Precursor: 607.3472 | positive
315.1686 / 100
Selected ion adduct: [2M+Na]+. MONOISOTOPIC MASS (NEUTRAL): 292.1787. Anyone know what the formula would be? C16H24N2O3. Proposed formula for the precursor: C32H48N4NaO6+. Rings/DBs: 6. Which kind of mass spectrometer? Bruker timsTOF Pro 2. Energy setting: 40 eV. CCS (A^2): 245.6.
